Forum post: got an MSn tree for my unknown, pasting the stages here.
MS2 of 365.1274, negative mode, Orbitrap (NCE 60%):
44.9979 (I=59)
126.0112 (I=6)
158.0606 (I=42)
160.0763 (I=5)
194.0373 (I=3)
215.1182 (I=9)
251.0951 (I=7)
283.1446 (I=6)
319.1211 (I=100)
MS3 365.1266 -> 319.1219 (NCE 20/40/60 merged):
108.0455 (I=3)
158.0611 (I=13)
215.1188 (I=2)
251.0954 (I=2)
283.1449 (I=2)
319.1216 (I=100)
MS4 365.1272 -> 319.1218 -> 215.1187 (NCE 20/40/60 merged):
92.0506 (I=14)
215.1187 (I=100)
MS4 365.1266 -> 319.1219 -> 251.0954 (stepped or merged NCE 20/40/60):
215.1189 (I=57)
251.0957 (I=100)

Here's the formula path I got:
C18H22ClN2O4- -(CH2O2)-> C17H20ClN2O2- -(C4H5ClO)-> C13H15N2O-
C18H22ClN2O4- -(CH2O2)-> C17H20ClN2O2- -(C4H4O)-> C13H16ClN2O-
ADDUCT: [M+HCOO]-
FORMULA: C17H21ClN2O2
SMILES: O=C(NC1CCCCC1)c1cc(NC(=O)C2CC2)ccc1Cl
